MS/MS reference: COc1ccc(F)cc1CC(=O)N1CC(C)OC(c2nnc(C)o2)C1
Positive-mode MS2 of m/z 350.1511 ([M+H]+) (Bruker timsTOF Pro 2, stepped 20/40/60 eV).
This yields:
Ion m/z,rel_int [%],Annotation
70.065,3,C4H8N+
72.081,5,C4H10N+
83.029,9,C5H4F+
85.040,6,C3H5N2O+
86.060,3,C4H8NO+
100.076,26,C5H10NO+
109.045,64,C7H6F+
111.061,8,C7H8F+
139.056,57,C8H8FO+
142.099,3,C6H12N3O+
155.082,2,
184.109,100,
224.110,3,C12H15FNO2+
350.152,43,C17H21FN3O4+
CCS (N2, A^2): 174.5
